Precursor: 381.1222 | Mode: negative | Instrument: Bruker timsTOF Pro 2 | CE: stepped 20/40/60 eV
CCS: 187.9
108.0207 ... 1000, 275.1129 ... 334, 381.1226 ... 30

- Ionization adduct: [M-H]-
- Chemical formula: C14H21F3N4O3S
- Substructure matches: sulfone; urea; pyrrolidine; pyrazole; trifluoromethyl
- Top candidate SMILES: CC1(C)C(C(F)(F)F)CCN1C(=O)Nc1ccn(CCS(C)(=O)=O)n1
